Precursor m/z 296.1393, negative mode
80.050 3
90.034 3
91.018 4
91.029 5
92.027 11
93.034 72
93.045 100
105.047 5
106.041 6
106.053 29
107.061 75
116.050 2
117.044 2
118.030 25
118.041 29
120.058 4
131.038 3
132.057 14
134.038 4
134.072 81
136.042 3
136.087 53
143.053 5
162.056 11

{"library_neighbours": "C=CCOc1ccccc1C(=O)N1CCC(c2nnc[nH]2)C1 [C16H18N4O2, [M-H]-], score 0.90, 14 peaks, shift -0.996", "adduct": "[M-H]-", "formula": "C17H19N3O2", "fragments": "136.087 C7H10N3-; 134.072 C7H8N3-; 107.061 C6H7N2-; 93.045 C5H5N2-; 93.034 C6H5O-", "smiles": "C=CCOc1ccccc1C(=O)N1CCC(c2ncc[nH]2)C1", "instrument": "Bruker timsTOF Pro 2", "collision_energy": "60 eV", "ccs": "170.5"}
